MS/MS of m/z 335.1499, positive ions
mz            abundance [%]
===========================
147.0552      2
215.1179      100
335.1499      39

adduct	[M+H]+
formula	C19H18N4O2
fragments	215.1179 C13H15N2O+
smiles	N#Cc1ccnc(OCC2CCN(c3nc4ccccc4o3)CC2)c1
name	2-{[1-(1,3-benzoxazol-2-yl)piperidin-4-yl]methoxy}pyridine-4-carbonitrile
instrument	Orbitrap ID-X
collision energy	NCE 20
